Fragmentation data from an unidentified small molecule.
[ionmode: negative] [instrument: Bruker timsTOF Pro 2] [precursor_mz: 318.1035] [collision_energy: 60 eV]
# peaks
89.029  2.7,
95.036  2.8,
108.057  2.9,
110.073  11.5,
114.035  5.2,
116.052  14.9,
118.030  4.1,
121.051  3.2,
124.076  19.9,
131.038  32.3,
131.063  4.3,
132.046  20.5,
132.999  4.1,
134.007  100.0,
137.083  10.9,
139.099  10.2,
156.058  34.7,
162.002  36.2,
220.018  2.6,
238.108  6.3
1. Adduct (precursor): [M-H]-
2. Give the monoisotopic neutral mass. 319.1103
3. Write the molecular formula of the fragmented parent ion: C14H16N5O2S-
4. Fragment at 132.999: C7H3NS-
5. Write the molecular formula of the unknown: C14H17N5O2S
6. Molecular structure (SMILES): Cc1cc(C#N)ccc1S(=O)(=O)Nc1nc(C(C)C)nn1C
